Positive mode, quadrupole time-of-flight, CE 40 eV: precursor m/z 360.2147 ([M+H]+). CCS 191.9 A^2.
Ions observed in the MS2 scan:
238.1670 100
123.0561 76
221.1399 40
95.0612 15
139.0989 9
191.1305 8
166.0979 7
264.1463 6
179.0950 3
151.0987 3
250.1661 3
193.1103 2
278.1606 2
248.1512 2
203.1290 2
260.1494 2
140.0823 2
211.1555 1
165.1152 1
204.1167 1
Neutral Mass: 359.2070
Precursor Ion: C17H26N7O2+
Fragments: 238.1670 C11H20N5O+, 221.1399 C11H17N4O+, 123.0561 C6H7N2O+
Formula: C17H25N7O2
Smiles: Cc1nccn1CC(=O)NC1CCOCC1Nc1cc(N(C)C)ncn1
